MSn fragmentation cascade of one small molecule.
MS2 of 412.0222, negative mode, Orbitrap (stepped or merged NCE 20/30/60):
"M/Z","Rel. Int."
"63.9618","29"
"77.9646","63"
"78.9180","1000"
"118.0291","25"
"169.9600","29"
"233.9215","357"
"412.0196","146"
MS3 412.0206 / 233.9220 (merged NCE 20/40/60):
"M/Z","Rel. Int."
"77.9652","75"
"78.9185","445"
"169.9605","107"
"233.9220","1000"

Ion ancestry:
C17H19BrNO4S-, minus C11H14O2 gives C6H5BrNO2S-
{"adduct": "[M-H]-", "formula": "C17H20BrNO4S", "smiles": "Cc1ccc(C(CNS(=O)(=O)c2ccccc2Br)OCCO)cc1"}
